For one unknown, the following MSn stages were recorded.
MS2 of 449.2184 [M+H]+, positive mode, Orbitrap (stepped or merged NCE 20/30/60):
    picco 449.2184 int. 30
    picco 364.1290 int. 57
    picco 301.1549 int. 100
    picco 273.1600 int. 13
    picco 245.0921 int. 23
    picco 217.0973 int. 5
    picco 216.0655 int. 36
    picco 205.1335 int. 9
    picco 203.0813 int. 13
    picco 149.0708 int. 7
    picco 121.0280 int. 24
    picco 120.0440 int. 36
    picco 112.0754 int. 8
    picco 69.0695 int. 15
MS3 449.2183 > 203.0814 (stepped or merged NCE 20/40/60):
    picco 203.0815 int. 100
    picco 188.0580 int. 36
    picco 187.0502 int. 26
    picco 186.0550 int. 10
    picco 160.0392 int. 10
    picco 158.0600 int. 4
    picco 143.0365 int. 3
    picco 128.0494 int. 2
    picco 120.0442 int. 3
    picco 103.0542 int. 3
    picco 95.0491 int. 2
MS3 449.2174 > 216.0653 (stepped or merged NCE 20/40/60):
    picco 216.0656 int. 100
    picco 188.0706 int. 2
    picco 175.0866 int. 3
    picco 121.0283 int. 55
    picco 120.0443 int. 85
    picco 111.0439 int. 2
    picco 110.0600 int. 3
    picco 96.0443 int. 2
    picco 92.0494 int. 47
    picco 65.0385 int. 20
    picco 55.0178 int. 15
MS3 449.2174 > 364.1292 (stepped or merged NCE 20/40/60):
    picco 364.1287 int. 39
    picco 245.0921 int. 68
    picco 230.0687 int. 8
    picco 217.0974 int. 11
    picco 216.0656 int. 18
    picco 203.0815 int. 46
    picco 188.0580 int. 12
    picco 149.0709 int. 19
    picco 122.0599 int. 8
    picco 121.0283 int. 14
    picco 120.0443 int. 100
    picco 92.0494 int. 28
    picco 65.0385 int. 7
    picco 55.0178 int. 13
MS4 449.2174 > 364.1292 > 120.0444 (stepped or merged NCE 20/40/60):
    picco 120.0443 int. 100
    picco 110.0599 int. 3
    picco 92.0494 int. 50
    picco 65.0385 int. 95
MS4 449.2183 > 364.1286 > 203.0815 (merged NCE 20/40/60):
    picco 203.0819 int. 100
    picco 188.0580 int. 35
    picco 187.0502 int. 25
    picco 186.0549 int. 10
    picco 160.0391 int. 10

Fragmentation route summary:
C25H29N4O4+ -(C14H18N2O2)-> C11H11N2O2+
C25H29N4O4+ -(C13H19N3O)-> C12H10NO3+
C25H29N4O4+ -(C5H11N)-> C20H18N3O4+ -(C13H12N2O3)-> C7H6NO+
C25H29N4O4+ -(C5H11N)-> C20H18N3O4+ -(C9H7NO2)-> C11H11N2O2+
Q: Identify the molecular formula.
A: C25H28N4O4
Q: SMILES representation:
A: COc1ccccc1-c1noc(CCCC(=O)Nc2ccc(C(=O)N3CCCCC3)cc2)n1
